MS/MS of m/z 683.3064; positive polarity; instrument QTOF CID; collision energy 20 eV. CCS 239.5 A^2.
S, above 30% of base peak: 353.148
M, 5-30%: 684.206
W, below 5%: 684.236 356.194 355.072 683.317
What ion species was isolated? [2M+Na]+. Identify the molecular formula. C18H22N2O4. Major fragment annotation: 353.148 C18H22N2NaO4+.
